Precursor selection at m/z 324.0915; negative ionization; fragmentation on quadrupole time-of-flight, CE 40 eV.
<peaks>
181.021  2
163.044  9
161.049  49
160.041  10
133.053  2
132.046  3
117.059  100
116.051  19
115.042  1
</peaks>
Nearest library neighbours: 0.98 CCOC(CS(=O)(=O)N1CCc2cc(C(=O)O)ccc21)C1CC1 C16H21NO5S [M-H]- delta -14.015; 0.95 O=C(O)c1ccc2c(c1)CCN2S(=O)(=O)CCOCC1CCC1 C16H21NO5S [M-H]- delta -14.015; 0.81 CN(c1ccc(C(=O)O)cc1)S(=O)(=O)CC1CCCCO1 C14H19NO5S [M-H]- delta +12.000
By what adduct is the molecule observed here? [M-H]-
Formulas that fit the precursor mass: C15H19NO5S (+1.2 ppm), C7H15F4N5O5 (-6.6 ppm), C12H23NO5S2 (-9.2 ppm); 58 CHNOPSFCl formulas within 10 ppm
Elemental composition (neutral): C15H19NO5S
Assign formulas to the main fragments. 163.044 C6H11O3S-; 161.049 C9H7NO2-; 160.041 C9H6NO2-; 117.059 C8H7N-; 116.051 C8H6N-
Candidate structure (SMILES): c1cc(C(=O)O)cc2c1N(S(=O)(=O)CC1(OC)CCC1)CC2
